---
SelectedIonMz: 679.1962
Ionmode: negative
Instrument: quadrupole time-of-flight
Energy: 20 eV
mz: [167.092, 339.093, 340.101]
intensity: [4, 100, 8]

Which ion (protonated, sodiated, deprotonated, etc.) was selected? [2M-H]-
Molecular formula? C14H17FN4O3S
Which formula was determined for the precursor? C28H33F2N8O6S2-
